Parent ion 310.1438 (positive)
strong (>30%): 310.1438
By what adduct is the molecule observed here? [M+H]+
exact_mass_neutral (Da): 309.1365
Which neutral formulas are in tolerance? C19H19NO3 (+0.1 ppm), C11H21ClFN5O2 (-0.8 ppm), C9H17F2N7O3 (+1.4 ppm), C12H19N7OS (-2.1 ppm), C14H19F4NO2 (+4.3 ppm); 17 CHNOPSFCl formulas within 5 ppm
Proposed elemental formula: C19H19NO3
Instrument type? Orbitrap ID-X
CE: NCE 20%
